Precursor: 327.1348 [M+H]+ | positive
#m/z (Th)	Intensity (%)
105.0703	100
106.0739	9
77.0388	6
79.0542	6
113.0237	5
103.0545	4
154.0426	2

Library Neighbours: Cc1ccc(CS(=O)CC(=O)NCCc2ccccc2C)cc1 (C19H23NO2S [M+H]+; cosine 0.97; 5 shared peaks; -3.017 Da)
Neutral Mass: 326.1267
Candidate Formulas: C18H18N2O4 (+2.7 ppm), C12H19N6O3P (+5.8 ppm), C8H19ClF4N6O (+9.3 ppm); 55 CHNOPSFCl formulas within 10 ppm
Formula: C18H18N2O4
Fragments: 113.0237 C5H5O3+, 105.0703 C8H9+, 103.0545 C8H7+, 79.0542 C6H7+, 77.0388 C6H5+
Diagnostic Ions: 77.0388 = phenyl
Smiles: Cc1ccc(Cn2cccc(NC(=O)C3CC3C(=O)O)c2=O)cc1
Name: 2-({1-[(4-methylphenyl)methyl]-2-oxo-1,2-dihydropyridin-3-yl}carbamoyl)cyclopropane-1-carboxylic acid
Instrument: Bruker timsTOF Pro 2
Collision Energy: 40 eV
Ccs: 178.5
